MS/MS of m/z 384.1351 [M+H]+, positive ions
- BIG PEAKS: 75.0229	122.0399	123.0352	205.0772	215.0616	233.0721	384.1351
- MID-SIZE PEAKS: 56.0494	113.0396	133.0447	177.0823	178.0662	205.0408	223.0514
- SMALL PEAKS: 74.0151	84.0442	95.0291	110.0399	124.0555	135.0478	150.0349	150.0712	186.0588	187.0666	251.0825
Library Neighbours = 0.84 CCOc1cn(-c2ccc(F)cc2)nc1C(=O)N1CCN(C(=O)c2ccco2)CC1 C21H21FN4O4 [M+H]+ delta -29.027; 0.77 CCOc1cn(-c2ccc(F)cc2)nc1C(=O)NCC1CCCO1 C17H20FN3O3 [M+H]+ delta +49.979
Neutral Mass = 383.1281
Formula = C20H18FN3O4
Precursor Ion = C20H19FN3O4+
Smiles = CCOc1cn(-c2ccc(F)cc2)nc1C(=O)Nc1ccc2c(c1)OCCO2
Instrument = Orbitrap ID-X, MSn scans merged into one pseudo-MS2
Collision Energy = merged NCE 20/30/40/60
